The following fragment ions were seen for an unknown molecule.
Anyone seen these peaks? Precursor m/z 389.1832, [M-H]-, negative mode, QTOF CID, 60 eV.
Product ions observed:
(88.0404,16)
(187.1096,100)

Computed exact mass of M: 390.1903. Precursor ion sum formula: C19H25N4O5-. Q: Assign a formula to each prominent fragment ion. 187.1096 C8H15N2O3-; 88.0404 C3H6NO2-. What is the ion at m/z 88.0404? C3H6NO2-. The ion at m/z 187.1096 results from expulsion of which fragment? C11H10N2O2. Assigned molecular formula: C19H26N4O5. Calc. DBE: 9. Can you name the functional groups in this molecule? carboxylic acid; lactam; tertiary amine; urea; benzene ring; morpholine. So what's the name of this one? 2-[methyl({4-[(5-oxo-1-phenylpyrrolidin-3-yl)carbamoyl]morpholin-2-yl}methyl)amino]acetic acid. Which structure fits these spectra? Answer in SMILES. CN(CC(=O)O)CC1CN(C(=O)NC2CC(=O)N(c3ccccc3)C2)CCO1.
